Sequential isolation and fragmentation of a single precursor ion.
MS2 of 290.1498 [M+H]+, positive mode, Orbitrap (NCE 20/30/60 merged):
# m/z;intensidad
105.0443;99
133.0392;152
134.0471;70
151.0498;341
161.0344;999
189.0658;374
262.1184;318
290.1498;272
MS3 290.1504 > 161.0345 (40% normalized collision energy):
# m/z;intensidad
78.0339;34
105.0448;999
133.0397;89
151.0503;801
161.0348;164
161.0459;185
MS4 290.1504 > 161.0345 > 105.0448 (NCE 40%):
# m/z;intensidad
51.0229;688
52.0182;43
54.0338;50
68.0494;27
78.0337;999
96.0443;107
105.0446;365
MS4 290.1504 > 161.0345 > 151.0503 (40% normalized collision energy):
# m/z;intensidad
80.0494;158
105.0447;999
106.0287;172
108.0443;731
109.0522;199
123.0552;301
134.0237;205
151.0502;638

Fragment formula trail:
C15H20N3O3+ -(C7H15NO)-> C8H5N2O2+ -(C2O2)-> C6H5N2+
Formula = C15H19N3O3
Name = 2-ethoxy-N-[(oxolan-2-yl)methyl]-1H-1,3-benzodiazole-5-carboxamide
Smiles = c1cc2nc(OCC)[nH]c2cc1C(=O)NCC1CCCO1
